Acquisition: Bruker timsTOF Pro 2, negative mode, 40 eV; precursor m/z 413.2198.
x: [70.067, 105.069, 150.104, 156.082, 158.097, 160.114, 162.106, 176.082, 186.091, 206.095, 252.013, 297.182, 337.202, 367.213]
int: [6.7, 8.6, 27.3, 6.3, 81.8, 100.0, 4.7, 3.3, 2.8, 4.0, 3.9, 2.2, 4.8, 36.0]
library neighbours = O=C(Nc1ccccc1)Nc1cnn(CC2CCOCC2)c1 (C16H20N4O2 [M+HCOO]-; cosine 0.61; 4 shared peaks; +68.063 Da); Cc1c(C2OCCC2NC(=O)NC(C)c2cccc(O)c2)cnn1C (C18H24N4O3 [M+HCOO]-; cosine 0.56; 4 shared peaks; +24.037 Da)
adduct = [M+HCOO]-
candidate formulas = C18H37FO2S2 (-0.8 ppm), C21H28N4O2 (+1.0 ppm), C17H33FO7 (+1.5 ppm), C17H36O6S (-4.5 ppm), C18H29F5N2 (-9.5 ppm); 40 CHNOPSFCl formulas within 10 ppm
formula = C21H28N4O2
precursor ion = C22H29N4O4-
fragments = 367.213 C21H27N4O2-, 160.114 C11H14N-, 158.097 C11H12N-, 150.104 C8H12N3-, 70.067 C4H8N-
neutral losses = CH2O2 (formic acid from the adduct) to 367.213
groups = urea; benzene ring; pyrazole
smiles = c1cccc2c1CC(CC)N(C(=O)NC1CCOC(c3ccnn3C)C1)C2
